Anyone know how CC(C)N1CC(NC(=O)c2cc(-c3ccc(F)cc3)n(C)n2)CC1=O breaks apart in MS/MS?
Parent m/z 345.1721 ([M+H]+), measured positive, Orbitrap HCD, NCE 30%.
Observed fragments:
126.0909 (1000)
221.0720 (227)
84.0440 (121)
203.0614 (76)
220.0881 (28)
